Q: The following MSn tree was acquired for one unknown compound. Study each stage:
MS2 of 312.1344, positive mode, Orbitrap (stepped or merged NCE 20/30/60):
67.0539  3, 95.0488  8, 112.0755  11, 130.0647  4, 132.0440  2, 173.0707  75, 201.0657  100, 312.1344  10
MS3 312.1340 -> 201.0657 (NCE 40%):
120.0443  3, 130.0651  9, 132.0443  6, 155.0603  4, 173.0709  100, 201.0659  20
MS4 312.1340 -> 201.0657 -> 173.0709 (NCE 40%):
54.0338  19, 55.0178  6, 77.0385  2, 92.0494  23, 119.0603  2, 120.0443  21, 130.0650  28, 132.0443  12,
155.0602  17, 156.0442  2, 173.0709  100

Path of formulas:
C17H18N3O3+ -(C6H9NO)-> C11H9N2O2+ -(CO)-> C10H9N2O+
What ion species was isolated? [M+H]+
Molecular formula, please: C17H17N3O3
Can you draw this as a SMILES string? [nH]1c(CCC(=O)NCCc2ccco2)nc(=O)c2ccccc12
